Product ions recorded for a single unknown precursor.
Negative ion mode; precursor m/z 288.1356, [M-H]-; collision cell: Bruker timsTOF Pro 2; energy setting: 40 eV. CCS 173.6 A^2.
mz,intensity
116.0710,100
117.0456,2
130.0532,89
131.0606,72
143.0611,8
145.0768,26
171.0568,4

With [M-H]- as the ion type, we get M = 288.1356 + 1.0073 = 289.1429.
formula_candidates=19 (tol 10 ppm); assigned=C15H19N3O3; error=+0.8 ppm; rdbe=8
Formulas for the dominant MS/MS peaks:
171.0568 C10H7N2O-, loss of C5H11NO2
145.0768 C9H9N2-, loss of C6H9NO3
143.0611 C9H7N2-, loss of C6H11NO3
131.0606 C8H7N2-, loss of C7H11NO3
130.0532 C8H6N2-, loss of C7H12NO3
116.0710 C5H10NO2-, loss of C10H8N2O
Structure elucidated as Cc1nc2ccccc2n1CC(=O)NC(C(=O)O)C(C)C; its formula is C15H19N3O3.
